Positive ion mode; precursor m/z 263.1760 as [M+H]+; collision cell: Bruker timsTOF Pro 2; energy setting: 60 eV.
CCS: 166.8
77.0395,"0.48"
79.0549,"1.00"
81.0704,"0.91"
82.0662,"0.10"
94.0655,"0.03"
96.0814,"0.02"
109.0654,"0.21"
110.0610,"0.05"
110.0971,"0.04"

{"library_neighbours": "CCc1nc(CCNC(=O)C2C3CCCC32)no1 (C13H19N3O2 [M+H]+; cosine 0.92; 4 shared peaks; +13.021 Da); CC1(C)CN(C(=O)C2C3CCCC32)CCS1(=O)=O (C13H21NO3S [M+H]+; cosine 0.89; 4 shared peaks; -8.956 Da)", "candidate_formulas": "C12H23FN2O3 (-2.1 ppm), C15H22N2O2 (+2.3 ppm), C14H27ClO2 (-4.7 ppm); 7 CHNOPSFCl formulas within 10 ppm", "formula": "C15H22N2O2", "smiles": "O=C1CCC(NC(=O)C2C3CCCC32)C2(CCC2)N1"}
